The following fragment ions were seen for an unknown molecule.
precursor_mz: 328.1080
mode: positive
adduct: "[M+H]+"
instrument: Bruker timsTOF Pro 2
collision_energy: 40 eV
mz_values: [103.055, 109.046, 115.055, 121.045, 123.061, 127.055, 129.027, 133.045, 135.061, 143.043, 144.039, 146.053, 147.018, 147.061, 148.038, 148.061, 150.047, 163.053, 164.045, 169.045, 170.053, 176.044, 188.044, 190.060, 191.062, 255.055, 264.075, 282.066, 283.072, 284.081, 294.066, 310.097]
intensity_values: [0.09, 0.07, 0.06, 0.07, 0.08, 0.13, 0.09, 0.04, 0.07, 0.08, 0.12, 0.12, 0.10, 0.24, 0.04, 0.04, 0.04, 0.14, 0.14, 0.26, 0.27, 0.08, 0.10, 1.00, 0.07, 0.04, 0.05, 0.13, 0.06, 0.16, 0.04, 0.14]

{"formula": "C15H13F4N3O", "groups": "aniline nitrogen, benzene ring, morpholine, pyrimidine, trifluoromethyl, aryl fluoride", "smiles": "Fc1ccc(C2CN(c3nccc(C(F)(F)F)n3)CCO2)cc1"}
